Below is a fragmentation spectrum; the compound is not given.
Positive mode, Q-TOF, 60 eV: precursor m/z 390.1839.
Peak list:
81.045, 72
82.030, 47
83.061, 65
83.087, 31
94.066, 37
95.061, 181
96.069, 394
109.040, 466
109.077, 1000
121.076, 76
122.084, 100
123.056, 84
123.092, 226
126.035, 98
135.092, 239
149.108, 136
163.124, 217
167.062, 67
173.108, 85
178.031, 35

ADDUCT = [M+H]+
NEUTRAL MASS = 389.1751
FORMULA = C20H24FN3O4
SMILES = C1CCCCC1c1nn(C)cc1C(=O)Nc1ccc(OC(C)C(=O)O)c(F)c1
